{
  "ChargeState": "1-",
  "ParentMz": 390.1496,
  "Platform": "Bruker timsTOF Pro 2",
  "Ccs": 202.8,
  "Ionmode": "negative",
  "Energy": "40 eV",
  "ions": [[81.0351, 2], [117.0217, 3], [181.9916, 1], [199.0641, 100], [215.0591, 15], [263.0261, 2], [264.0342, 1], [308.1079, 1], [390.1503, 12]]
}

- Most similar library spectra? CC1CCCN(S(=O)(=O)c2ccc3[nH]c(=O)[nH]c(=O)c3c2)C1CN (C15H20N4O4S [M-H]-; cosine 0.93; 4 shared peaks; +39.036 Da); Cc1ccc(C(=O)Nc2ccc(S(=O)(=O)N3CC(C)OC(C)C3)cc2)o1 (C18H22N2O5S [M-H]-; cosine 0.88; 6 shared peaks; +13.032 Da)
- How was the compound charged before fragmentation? [M-H]-
- Candidate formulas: C19H25N3O4S (+0.8 ppm), C19H23ClFN5O (-1.6 ppm), C10H26ClN7O7 (-3.4 ppm), C18H30ClNO4S (-3.9 ppm); 106 CHNOPSFCl formulas within 10 ppm
- Molecular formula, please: C19H25N3O4S
- Which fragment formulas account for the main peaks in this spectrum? 199.0641 C12H9NO2-
- Translate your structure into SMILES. Cc1ccc(C(=O)Nc2ccc(S(=O)(=O)N(C)C3CCN(C)CC3)cc2)o1
